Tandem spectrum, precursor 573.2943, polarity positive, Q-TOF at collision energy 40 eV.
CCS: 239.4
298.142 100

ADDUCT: [2M+Na]+
FORMULA: C16H21NO3
FRAGMENTS: 298.142 C16H21NNaO3+
